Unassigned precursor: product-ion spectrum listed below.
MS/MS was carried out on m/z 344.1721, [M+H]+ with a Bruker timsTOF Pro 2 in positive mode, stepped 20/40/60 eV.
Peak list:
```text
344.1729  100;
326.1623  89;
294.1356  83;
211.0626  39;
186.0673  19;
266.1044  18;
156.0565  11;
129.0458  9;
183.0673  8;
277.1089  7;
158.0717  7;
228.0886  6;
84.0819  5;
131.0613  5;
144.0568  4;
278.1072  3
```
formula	C17H21N5O3
smiles	COCCC(C)(O)CNc1nc2c(cnn2-c2ccccc2)c(=O)[nH]1
